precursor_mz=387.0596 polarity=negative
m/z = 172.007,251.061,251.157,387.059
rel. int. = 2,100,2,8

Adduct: [M-H]-
Formula: C17H16N4O3S2
Smiles: Cn1ccc(NC(=O)c2ccccc2Sc2ccc(S(N)(=O)=O)cc2)n1
Name: N-(1-methyl-1H-pyrazol-3-yl)-2-[(4-sulfamoylphenyl)sulfanyl]benzamide
Instrument: Bruker timsTOF Pro 2
Collision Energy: 20 eV
Ccs: 180.8
